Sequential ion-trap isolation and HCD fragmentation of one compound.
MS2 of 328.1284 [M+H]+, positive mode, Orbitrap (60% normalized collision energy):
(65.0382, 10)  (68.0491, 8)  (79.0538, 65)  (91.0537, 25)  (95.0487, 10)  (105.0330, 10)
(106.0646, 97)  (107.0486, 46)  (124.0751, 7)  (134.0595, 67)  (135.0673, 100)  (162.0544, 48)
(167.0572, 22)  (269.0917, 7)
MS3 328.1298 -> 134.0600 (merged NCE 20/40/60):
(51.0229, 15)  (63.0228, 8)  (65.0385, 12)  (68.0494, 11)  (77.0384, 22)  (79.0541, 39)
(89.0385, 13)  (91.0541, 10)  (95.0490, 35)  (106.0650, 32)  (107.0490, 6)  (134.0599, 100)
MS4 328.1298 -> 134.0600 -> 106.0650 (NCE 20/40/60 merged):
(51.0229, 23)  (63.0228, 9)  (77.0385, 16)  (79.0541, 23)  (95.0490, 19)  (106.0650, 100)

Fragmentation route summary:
C17H18N3O4+ -(C9H10N2O3)-> C8H8NO+ -(CO)-> C7H8N+
Predicted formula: C17H17N3O4
Predicted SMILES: NC(=O)COc1ccc(NC(=O)c2cc(C3CC3)[nH]c(=O)c2)cc1
